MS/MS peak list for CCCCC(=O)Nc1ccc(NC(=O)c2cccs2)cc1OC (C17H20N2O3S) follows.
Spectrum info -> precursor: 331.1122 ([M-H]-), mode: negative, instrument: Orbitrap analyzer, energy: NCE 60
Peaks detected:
**w, ≤ 5 %** 41.9980 [CNO-] 56.9799 120.0322 231.0223 [C11H7N2O2S-] 232.0301 [C11H8N2O2S-]
**m, 5–30 %** 149.0348 215.0815 [C12H11N2O2-]
**s, > 30 %** 82.9954 [C4H3S-] 148.0270 175.0139
